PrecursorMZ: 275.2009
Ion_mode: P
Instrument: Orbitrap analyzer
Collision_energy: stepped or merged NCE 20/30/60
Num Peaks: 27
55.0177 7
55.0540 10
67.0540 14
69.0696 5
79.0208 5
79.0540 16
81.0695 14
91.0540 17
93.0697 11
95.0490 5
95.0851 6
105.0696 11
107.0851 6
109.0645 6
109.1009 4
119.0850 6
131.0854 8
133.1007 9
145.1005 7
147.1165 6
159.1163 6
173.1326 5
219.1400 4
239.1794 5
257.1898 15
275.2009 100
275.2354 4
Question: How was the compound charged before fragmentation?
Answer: [M+H-H2O]+
Question: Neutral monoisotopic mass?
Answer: 292.2038
Question: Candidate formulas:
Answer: C11H28N6OS (-1.2 ppm), C18H28O3 (+1.2 ppm), C16H30F2S (+1.9 ppm), C12H29N4O2P (+4.7 ppm); 6 CHNOPSFCl formulas within 5 ppm
Question: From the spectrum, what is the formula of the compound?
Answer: C18H28O3
Question: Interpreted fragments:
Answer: 257.1898 C18H25O+; 105.0696 C8H9+; 93.0697 C7H9+; 91.0540 C7H7+; 81.0695 C6H9+; 79.0540 C6H7+; 67.0540 C5H7+; 55.0540 C4H7+
